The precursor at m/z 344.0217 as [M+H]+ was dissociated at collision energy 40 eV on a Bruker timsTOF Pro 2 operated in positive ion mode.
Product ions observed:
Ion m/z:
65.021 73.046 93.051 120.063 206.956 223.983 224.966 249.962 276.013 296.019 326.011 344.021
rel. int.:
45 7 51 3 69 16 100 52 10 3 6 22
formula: C13H12BrF2N3O
groups: amide; pyridine; aryl bromide
name: N-(6-bromo-1,8-naphthyridin-2-yl)-3,3-difluoro-2,2-dimethylpropanamide
smiles: CC(C)(C(=O)Nc1ccc2cc(Br)cnc2n1)C(F)F
